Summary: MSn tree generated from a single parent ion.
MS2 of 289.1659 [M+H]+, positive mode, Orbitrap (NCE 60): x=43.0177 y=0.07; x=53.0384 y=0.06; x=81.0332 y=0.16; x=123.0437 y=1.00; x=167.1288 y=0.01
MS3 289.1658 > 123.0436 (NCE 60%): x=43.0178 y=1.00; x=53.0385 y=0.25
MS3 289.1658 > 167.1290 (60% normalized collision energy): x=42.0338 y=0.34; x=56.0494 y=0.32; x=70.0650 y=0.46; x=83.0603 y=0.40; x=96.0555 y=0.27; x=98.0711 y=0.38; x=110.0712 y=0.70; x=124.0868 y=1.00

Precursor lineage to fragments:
C15H21N4O2+ -(C8H14N4)-> C7H7O2+
C15H21N4O2+ -(C7H6O2)-> C8H15N4+
Q: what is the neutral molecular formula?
C15H20N4O2
Proposed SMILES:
Cc1cc(C(=O)N2CCN(c3nccn3C)CC2)c(C)o1
